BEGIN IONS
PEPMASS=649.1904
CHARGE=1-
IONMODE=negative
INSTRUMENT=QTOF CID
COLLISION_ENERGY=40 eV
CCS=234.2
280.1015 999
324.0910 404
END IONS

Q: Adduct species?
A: [2M-H]-
Q: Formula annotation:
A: C15H19NO5S
Q: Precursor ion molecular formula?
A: C30H37N2O10S2-
Q: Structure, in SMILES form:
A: O=C(O)CC1COCCN1S(=O)(=O)c1ccc2c(c1)CCC2
Q: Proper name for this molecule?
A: 2-[4-(2,3-dihydro-1H-indene-5-sulfonyl)morpholin-3-yl]acetic acid
